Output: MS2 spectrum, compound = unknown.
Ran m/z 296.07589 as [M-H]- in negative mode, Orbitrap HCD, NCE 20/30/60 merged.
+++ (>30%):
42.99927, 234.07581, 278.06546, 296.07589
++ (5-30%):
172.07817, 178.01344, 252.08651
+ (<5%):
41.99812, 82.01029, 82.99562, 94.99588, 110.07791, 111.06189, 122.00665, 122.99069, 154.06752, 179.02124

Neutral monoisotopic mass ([M-H]-): 296.07589 + 1.0073 = 297.0832 Da
The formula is C12H16BNO5S (-3.6 ppm, RDBE 6).
Fragment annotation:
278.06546 C12H13BNO4S-, loss of water (H2O)
252.08651 C11H15BNO3S-, loss of carbon dioxide (CO2)
234.07581 C11H13BNO2S-, loss of CH2O3
179.02124 C7H6BNO2S-, loss of C5H9O3
178.01344 C7H5BNO2S-, loss of C5H10O3
172.07817 C6H11BNO4-, loss of C6H4OS
122.99069 C6H3OS-, loss of C6H12BNO4
42.99927 BO2-, loss of C12H15NO3S
41.99812 CNO-, loss of C11H15BO4S; cyanate
Fragmentation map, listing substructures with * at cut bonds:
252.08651 *CC1CCC(NC(=O)Cc2cccs2)B(O)O1
234.07581 *CC1CCC(NC(=O)Cc2cccs2)B(*)O1
179.02124 *B(O)C(*)NC(=O)Cc1cccs1
178.01344 *B(O)C(*)NC(=O)Cc1cccs1
So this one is Vaborbactam, C12H16BNO5S, with SMILES O=C(O)CC1CCC(NC(=O)Cc2cccs2)B(O)O1.
